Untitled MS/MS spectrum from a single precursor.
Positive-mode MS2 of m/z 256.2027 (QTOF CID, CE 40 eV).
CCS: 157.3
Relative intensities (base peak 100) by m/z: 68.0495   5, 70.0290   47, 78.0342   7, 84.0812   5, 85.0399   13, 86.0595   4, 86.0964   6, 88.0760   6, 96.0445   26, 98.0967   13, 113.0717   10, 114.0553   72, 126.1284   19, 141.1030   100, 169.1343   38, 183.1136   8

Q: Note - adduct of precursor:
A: [M+H]+
Q: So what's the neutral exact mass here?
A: 255.1947
Q: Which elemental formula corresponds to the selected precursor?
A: C13H26N3O2+
Q: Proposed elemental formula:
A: C13H25N3O2
Q: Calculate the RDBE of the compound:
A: 3
Q: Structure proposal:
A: CCN(CC)C1CCN(C(=O)N2CCOCC2)C1
